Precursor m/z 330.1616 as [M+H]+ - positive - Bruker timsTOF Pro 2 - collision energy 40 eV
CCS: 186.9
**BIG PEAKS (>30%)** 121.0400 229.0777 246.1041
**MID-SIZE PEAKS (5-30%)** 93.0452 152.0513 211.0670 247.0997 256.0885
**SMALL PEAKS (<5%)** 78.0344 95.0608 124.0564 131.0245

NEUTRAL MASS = 329.1540
PRECURSOR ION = C18H21FN3O2+
FRAGMENTS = 256.0885 C14H11FN3O+; 246.1041 C13H13FN3O+; 229.0777 C13H10FN2O+; 211.0670 C13H8FN2+; 152.0513 C8H7FNO+; 131.0245 C7H3N2O+; 121.0400 C6H5N2O+; 93.0452 C5H5N2+
FORMULA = C18H20FN3O2
RDBE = 10
GROUPS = amide, benzene ring, pyridine, aryl fluoride
SMILES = Cc1ccc(F)cc1NC(=O)c1ccc(NC(=O)C(C)(C)C)nc1
NAME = 6-(2,2-dimethylpropanamido)-N-(5-fluoro-2-methylphenyl)pyridine-3-carboxamide
